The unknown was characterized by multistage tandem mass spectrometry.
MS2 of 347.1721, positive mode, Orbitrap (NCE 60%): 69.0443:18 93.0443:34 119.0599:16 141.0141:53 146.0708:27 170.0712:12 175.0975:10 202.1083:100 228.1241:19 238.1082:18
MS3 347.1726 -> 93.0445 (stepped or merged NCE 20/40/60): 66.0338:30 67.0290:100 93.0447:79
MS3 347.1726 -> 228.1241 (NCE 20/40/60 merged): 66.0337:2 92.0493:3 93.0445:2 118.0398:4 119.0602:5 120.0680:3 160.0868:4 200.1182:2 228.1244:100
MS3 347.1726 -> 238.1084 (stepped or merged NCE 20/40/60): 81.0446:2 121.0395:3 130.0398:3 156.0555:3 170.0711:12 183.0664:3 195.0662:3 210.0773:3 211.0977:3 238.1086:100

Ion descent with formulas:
C18H19N8+ -(C13H14N6)-> C5H5N2+
C18H19N8+ -(C6H5N3)-> C12H14N5+
Q: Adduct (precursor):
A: [M+H]+
Q: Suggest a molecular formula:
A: C18H18N8
Q: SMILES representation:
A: c1cc(C#N)c(N2CCN(c3cc(-n4cccn4)nc(C)n3)CC2)cn1
Q: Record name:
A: 3-{4-[2-methyl-6-(1H-pyrazol-1-yl)pyrimidin-4-yl]piperazin-1-yl}pyridine-4-carbonitrile
